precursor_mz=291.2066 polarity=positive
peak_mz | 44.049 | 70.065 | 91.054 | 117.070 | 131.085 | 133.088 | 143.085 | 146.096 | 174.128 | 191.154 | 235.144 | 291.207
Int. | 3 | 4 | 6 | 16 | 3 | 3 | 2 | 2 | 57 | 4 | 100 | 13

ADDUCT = [M+H]+
CANDIDATE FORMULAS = C17H26N2O2 (-0.4 ppm), C12H27ClN6 (+2.6 ppm), C10H26N8S (-2.7 ppm), C14H27FN2O3 (-4.3 ppm), C10H23FN8O (+5.0 ppm)
FORMULA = C17H26N2O2
FRAGMENTS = 235.144 C13H19N2O2+, 191.154 C12H19N2+, 174.128 C12H16N+, 131.085 C10H11+, 117.070 C9H9+, 91.054 C7H7+, 70.065 C4H8N+
DIAGNOSTIC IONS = 91.054 = benzyl/tropylium
SMILES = N1(C)CC(NC(=O)OC(C)(C)C)CC(c2ccccc2)C1
INSTRUMENT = Orbitrap ID-X
COLLISION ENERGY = NCE 15/20/60 merged
